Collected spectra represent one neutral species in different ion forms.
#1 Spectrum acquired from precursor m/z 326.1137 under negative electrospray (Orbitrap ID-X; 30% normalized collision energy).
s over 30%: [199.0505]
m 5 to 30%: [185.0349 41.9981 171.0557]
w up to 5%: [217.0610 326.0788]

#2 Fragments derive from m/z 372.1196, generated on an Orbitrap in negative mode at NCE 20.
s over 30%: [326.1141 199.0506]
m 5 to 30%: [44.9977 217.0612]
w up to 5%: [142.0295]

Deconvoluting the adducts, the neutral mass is 327.1210 from 326.1137 as [M-H]-; 327.1214 from 372.1196 as [M+HCOO]-.
Question: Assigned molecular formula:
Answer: C17H17N3O4
Question: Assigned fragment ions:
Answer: from the [M+HCOO]- precursor, 326.1141 C17H16N3O4-; 199.0506 C11H7N2O2-
Question: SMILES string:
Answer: O1CCC(NC(=O)Cn2cnc3c(oc4ccccc43)c2=O)CC1
